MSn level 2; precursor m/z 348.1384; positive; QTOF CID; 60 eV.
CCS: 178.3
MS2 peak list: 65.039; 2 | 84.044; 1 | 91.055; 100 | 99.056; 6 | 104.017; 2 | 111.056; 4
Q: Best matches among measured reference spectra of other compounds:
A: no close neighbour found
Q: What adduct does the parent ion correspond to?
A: [M+H]+
Q: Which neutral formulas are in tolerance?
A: C10H21N9OS2 (+0.2 ppm), C17H21N3O3S (+2.2 ppm), C12H27FNO5PS (-5.9 ppm), C17H18FN3O4 (+8.6 ppm); 72 CHNOPSFCl formulas within 10 ppm
Q: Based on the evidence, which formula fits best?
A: C17H21N3O3S
Q: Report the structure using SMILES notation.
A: CCC(NC(=O)CSCC(=O)Nc1cc(C)on1)c1ccccc1
